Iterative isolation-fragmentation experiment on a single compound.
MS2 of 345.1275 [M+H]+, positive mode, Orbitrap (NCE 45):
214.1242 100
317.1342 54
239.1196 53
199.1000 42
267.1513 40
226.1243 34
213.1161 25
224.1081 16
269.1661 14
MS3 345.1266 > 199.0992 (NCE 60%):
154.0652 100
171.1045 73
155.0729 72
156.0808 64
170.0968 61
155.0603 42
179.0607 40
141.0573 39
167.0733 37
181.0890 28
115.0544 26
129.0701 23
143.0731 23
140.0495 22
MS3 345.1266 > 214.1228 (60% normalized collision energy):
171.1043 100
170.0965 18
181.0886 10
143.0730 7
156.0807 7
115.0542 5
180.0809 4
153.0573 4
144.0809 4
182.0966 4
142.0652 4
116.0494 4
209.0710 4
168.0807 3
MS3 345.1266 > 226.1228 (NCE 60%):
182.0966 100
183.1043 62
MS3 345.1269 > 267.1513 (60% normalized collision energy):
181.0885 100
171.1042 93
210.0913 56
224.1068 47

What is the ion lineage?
C18H21N2O3S+ -(C5H8NO2S)-> C13H13NO+
C18H21N2O3S+ -(CH2O2S)-> C17H19N2O+
From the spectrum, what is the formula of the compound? C18H20N2O3S. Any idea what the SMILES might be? COc1ccc2nc(C3CC3)cc(C(=O)N3CC[S+]([O-])CC3)c2c1.
